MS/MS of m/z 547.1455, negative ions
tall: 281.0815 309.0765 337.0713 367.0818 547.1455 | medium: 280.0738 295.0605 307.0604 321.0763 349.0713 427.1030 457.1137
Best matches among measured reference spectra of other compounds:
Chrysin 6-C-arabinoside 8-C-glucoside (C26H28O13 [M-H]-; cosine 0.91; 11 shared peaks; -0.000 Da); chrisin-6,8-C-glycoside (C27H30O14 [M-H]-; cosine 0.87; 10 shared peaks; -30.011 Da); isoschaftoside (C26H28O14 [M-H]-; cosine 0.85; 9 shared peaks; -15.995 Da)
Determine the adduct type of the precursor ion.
[M-H]-
Possible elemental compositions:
C26H28O13 (-0.4 ppm), C39H20N2O2 (+0.5 ppm), C20H35ClFN2O8PS (+0.6 ppm), C24H31Cl2F5O4 (+1.5 ppm), C16H28F3N8O6PS (-2.6 ppm); 340 CHNOPSFCl formulas within 5 ppm
What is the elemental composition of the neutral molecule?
C26H28O13
Fragment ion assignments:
457.1137 C23H21O10-, 427.1030 C22H19O9-, 367.0818 C20H15O7-, 349.0713 C20H13O6-, 337.0713 C19H13O6-, 309.0765 C18H13O5-, 281.0815 C17H13O4-, 280.0738 C17H12O4-
How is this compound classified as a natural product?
Shikimates and Phenylpropanoids; Flavonoids
What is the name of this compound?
Chrysin 6-C-glucoside 8-C-arabinoside
Propose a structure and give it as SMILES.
O=c1cc(-c2ccccc2)oc2c(C3OCC(O)C(O)C3O)c(O)c(C3OC(CO)C(O)C(O)C3O)c(O)c12
Producing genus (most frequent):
Scutellaria
Which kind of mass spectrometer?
Orbitrap ID-X, MSn scans merged into one pseudo-MS2
Which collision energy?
NCE 20/40/45/60 merged
